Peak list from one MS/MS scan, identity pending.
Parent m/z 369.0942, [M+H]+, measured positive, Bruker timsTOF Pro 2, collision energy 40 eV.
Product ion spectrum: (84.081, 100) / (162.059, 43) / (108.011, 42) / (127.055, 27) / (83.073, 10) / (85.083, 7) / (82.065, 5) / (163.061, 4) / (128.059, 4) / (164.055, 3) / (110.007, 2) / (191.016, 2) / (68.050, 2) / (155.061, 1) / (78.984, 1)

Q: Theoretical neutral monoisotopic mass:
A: 368.0864
Q: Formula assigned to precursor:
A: C16H21N2O4S2+
Q: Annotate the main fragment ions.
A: 162.059 C6H12NO2S+; 127.055 C10H7+; 108.011 C2H6NO2S+; 84.081 C5H10N+; 83.073 C5H9N+
Q: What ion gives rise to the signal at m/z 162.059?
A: C6H12NO2S+
Q: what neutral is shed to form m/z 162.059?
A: C10H9NO2S
Q: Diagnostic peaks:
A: 84.081 = tetrahydropyridinium (piperidine type)
Q: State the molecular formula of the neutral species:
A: C16H20N2O4S2
Q: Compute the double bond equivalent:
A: 8
Q: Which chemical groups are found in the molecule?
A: sulfonamide; benzene ring; piperidine
Q: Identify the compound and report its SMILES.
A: CS(=O)(=O)N1CCC(NS(=O)(=O)c2ccc3ccccc3c2)CC1
